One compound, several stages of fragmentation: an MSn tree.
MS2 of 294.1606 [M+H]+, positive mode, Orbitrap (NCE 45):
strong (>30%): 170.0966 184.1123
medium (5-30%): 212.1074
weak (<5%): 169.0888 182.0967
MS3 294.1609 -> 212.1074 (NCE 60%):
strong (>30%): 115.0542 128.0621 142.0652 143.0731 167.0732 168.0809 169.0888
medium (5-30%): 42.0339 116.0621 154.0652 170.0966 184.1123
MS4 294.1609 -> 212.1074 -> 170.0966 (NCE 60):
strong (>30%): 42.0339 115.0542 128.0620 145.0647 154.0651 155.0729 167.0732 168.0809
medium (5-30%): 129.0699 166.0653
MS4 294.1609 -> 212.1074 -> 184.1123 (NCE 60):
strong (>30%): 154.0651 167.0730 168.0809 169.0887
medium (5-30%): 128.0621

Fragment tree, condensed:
C18H20N3O+ -(C4H6N2)-> C14H14NO+ -(C2H2O)-> C12H12N+
C18H20N3O+ -(C4H6N2)-> C14H14NO+ -(CO)-> C13H14N+
Neutral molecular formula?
C18H19N3O
Superclass/class:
Organoheterocyclic compounds > Indoles and derivatives > Carbazoles
State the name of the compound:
ondansetron
Proposed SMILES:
Cc1nccn1CC1CCc2c(c3ccccc3n2C)C1=O
